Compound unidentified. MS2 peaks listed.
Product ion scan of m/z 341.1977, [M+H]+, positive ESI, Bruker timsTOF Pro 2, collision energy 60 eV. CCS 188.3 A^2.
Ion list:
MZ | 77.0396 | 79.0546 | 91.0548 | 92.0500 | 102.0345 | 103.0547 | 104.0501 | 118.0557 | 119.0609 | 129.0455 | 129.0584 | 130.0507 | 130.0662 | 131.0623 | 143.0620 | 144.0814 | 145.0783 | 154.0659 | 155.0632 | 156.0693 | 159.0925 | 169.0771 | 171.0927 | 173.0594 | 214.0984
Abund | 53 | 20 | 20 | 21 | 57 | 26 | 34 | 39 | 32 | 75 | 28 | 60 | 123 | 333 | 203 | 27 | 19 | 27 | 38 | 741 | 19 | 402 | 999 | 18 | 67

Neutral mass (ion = [M+H]+): 341.1977 - 1.0073 = 340.1904 Da.
Mass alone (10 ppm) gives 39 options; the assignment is C19H24N4O2, error +1.5 ppm, RDBE 10.
Peak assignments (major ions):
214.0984 C12H12N3O+, loss of C7H13NO
171.0927 C11H11N2+, loss of C8H14N2O2
169.0771 C11H9N2+, loss of C8H16N2O2
156.0693 C10H8N2+, loss of C9H17N2O2
143.0620 C9H7N2+, loss of C10H18N2O2
131.0623 C8H7N2+, loss of C11H18N2O2
129.0455 C8H5N2+, loss of C11H20N2O2
Fragment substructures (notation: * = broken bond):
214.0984 *C(=O)NCc1nc2ccccc2n1C1CC1
171.0927 *Cc1nc2ccccc2n1C1CC1
169.0771 *Cc1nc2ccccc2n1C1CC1
156.0693 *c1nc2ccccc2n1C1CC1
These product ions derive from n1(C2CC2)c(CNC(=O)N2CCC3(CCOC3)C2)nc2ccccc21, molecular formula C19H24N4O2.
